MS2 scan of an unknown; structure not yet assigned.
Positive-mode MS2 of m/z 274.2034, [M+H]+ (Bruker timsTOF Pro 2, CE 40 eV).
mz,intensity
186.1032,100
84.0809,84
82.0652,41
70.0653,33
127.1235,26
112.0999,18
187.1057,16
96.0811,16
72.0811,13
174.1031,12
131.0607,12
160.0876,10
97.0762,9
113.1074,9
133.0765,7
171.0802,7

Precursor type [M+H]+; M(neutral) = 274.2034 - 1.0073 = 273.1961 Da.
Of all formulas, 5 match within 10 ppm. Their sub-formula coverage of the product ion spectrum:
C12H24FN5O -1.3 ppm, 60%
C15H23N5 +2.8 ppm, 96%
C14H28ClN3 -3.9 ppm, 60%
C14H27NO4 +7.7 ppm, 45%
C12H27N5S -9.5 ppm, 60%
Since C15H23N5 explains more fragment intensity than any rival, it was chosen (+2.8 ppm, RDBE 7).
Fragment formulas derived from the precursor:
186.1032 C11H12N3+, loss of C4H12N2
174.1031 C10H12N3+, loss of C5H12N2
127.1235 C7H15N2+, loss of C8H9N3
112.0999 C6H12N2+, loss of C9H12N3
96.0811 C6H10N+, loss of C9H14N4
84.0809 C5H10N+, loss of C10H14N4
82.0652 C5H8N+, loss of C10H16N4
72.0811 C4H10N+, loss of C11H14N4
70.0653 C4H8N+, loss of C11H16N4
Annotation: Cc1cc(C)c(C#N)c(NCC2CN(C)CCN2C)n1, C15H23N5
